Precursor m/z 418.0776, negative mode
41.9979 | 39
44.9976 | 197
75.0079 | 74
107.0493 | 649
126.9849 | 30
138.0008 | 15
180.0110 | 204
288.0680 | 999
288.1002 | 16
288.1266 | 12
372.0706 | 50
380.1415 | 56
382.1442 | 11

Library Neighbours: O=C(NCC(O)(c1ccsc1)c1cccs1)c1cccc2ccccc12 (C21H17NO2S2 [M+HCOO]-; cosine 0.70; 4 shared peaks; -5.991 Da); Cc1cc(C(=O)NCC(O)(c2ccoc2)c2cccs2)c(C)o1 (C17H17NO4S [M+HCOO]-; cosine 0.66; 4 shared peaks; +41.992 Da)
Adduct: [M+HCOO]-
Neutral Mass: 373.0806
Formula: C19H19NO3S2
Precursor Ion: C20H20NO5S2-
Fragments: 372.0706 C19H18NO3S2-; 180.0110 C8H6NO2S-; 107.0493 C7H7O-; 41.9979 CNO-
Neutral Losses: CH2O2 (formic acid from the adduct) to 372.0706
Smiles: Cc1ccccc1OCC(=O)NCC(O)(c1cccs1)c1cccs1
Instrument: Orbitrap ID-X
Collision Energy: NCE 20%
